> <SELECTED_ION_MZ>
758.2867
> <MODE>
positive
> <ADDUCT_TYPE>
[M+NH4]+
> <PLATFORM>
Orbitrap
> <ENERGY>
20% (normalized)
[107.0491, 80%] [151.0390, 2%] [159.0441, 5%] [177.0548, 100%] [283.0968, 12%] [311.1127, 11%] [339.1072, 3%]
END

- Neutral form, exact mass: 740.2528
- Anyone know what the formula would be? C34H44O18
- Interpreted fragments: 311.1127 C15H19O7+; 177.0548 C10H9O3+; 107.0491 C7H7O+
- How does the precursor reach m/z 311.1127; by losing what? C19H29NO11
- To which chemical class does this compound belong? Carbohydrates and carbohydrate conjugates
- Resolved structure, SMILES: COc1cc(C=CC(=O)OC(C)(C)C(OC2OC(CO)C(O)C(O)C2O)C(=O)OCc2ccc(OC3OC(CO)C(O)C(O)C3O)cc2)ccc1O
